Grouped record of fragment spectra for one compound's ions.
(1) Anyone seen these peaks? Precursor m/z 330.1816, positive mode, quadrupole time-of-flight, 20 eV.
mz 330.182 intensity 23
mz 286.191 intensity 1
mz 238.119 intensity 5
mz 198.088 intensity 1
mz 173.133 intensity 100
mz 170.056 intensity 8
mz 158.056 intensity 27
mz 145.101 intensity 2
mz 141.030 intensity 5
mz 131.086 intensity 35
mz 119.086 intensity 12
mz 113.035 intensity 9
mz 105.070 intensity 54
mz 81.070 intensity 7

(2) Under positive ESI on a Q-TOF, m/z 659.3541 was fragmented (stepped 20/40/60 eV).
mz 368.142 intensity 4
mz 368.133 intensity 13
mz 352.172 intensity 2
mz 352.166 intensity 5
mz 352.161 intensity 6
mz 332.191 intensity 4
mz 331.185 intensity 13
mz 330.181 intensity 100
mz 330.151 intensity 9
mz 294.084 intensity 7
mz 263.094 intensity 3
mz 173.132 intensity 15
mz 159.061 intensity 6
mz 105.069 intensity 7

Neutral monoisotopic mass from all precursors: 329.1743 from 330.1816 as [M+H]+; 329.1734 from 659.3541 as [2M+H]+.
Q: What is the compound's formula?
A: C18H23N3O3
Q: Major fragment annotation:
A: from the [M+H]+ precursor, 173.133 C13H17+, 158.056 C5H8N3O3+, 131.086 C10H11+, 119.086 C9H11+, 105.070 C8H9+
Q: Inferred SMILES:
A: Cc1ccc(C2C(C)CCCN2C(=O)Cn2nc(C)oc2=O)cc1
